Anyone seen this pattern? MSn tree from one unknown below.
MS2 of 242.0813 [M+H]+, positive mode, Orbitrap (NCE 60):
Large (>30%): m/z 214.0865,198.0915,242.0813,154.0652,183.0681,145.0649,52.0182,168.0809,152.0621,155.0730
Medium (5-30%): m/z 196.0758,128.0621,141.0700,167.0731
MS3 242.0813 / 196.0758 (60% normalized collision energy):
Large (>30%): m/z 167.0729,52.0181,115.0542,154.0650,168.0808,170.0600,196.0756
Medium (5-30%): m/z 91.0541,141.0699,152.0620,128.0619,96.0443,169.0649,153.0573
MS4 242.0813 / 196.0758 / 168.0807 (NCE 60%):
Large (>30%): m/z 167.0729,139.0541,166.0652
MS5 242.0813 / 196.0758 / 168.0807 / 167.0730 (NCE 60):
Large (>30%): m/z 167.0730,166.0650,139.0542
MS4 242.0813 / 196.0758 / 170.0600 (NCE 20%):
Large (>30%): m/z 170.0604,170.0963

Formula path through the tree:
C14H12NO3+, minus CH2O2 gives C13H10NO+, minus CO gives C12H10N+, minus H gives C12H9N+
C14H12NO3+, minus CH2O2 gives C13H10NO+, minus C2H2 gives C11H8NO+
1. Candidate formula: C14H11NO3
2. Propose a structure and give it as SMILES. O=C(O)c1cncc(-c2ccc3c(c2)CCO3)c1
3. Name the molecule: 5-(2,3-dihydro-1-benzofuran-5-yl)pyridine-3-carboxylic acid
